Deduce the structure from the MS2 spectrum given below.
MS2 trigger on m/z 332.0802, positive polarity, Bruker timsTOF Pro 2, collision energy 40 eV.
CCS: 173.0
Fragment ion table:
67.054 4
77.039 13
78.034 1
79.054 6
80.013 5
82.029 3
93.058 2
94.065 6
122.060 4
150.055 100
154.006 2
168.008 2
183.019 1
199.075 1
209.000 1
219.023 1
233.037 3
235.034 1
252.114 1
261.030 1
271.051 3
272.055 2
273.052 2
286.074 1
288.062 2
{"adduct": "[M+H]+", "neutral_mass": "331.0724", "precursor_ion": "C16H15ClN3O3+", "fragments": "94.065 C6H8N+, 79.054 C6H7+, 77.039 C6H5+", "diagnostic_ions": "77.039 = phenyl", "formula": "C16H14ClN3O3", "rdbe": "11", "groups": "methoxy, benzene ring, aryl chloride", "smiles": "COc1c(Cl)cccc1-c1noc(-c2noc3c2CCCC3)n1"}
